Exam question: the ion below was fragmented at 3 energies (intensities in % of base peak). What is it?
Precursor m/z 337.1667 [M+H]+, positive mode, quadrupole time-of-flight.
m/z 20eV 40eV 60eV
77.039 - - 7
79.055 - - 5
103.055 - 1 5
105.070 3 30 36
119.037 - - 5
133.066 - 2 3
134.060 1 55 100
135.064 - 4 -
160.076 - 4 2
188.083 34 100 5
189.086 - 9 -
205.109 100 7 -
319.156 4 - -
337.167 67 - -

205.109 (C10H13N4O+) rules the low-energy spectrum, and 134.060 (C8H8NO+) rules the high-energy one.
Question: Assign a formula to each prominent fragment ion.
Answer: 205.109 C10H13N4O+, 188.083 C10H10N3O+, 134.060 C8H8NO+, 105.070 C8H9+
Question: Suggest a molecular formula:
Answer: C19H20N4O2
Question: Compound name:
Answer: N-{[5-(4-methoxyphenyl)-1H-1,2,4-triazol-3-yl]methyl}-2-(4-methylphenyl)acetamide
Question: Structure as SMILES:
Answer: COc1ccc(-c2nc(CNC(=O)Cc3ccc(C)cc3)n[nH]2)cc1
